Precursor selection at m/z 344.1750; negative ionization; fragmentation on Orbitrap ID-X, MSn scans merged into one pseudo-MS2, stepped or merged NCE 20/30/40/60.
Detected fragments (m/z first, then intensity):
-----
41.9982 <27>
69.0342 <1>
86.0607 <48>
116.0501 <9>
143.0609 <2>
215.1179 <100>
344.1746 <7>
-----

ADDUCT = [M-H]-
NEUTRAL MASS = 345.1841
PRECURSOR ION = C22H22N3O-
FRAGMENTS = 215.1179 C13H15N2O-, 116.0501 C8H6N-, 86.0607 C4H8NO-, 41.9982 CNO-
DIAGNOSTIC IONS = 41.9982 = cyanate
FORMULA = C22H23N3O
RDBE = 13
GROUPS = amide; benzene ring; indole
SMILES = c1cc2c(CN(Cc3cccc4[nH]ccc34)C(=O)CCC)cccc2[nH]1
